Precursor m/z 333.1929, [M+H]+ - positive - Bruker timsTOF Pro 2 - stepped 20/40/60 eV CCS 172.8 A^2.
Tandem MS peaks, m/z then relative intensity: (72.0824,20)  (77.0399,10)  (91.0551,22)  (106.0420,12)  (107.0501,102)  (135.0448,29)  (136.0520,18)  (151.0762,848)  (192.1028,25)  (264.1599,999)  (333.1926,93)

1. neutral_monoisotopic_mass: 332.1848
2. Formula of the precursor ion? C17H25N4O3+
3. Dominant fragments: 264.1599 C15H22NO3+, 151.0762 C9H11O2+, 107.0501 C7H7O+
4. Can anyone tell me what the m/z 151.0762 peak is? C9H11O2+
5. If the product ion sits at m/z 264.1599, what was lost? C2H3N3
6. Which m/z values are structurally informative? 107.0501 = hydroxybenzyl, 91.0551 = benzyl/tropylium
7. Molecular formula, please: C17H24N4O3
8. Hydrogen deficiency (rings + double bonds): 8
9. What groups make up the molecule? amide; methoxy; benzene ring
10. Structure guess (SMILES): COc1ccc(CCC(=O)NC(C)C(C)n2cncn2)cc1OC
